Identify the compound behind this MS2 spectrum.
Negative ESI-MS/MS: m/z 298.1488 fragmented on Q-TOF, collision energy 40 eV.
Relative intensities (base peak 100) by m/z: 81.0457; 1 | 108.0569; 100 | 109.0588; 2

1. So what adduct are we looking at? [M-H]-
2. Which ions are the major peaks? 108.0569 C5H6N3-
3. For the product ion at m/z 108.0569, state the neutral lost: C8H12F2N2O
4. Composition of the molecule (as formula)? C13H19F2N5O
5. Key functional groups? tertiary amine; urea; pyrrolidine
6. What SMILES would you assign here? Cc1nnccc1NC(=O)NCC1CCCN1CC(F)F
